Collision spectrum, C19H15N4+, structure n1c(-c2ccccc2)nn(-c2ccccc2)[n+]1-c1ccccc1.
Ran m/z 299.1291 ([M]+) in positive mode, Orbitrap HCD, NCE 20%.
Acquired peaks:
53.038 6%
77.038 22%
95.049 61%
105.044 58%
194.084 4%
299.129 100%
